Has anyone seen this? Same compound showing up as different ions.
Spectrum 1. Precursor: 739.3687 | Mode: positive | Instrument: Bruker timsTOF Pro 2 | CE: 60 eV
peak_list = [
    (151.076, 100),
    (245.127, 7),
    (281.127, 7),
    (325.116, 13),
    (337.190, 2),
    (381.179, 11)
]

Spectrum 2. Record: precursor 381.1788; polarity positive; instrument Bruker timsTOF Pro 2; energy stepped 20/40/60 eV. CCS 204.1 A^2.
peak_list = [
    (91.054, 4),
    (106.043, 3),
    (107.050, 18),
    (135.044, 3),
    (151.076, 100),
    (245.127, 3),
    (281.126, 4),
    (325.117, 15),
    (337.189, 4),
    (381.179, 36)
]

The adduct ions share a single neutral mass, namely 358.1897 from 739.3687 as [2M+Na]+; 358.1896 from 381.1788 as [M+Na]+.
formula	C20H26N2O4
fragments	from the [M+Na]+ precursor, 325.117 C16H18N2NaO4+, 281.126 C15H18N2NaO2+, 151.076 C9H11O2+, 107.050 C7H7O+, 91.054 C7H7+
smiles	COc1ccc(COC(=O)c2cc(C3CC3)n(C(C)(C)C)n2)cc1OC
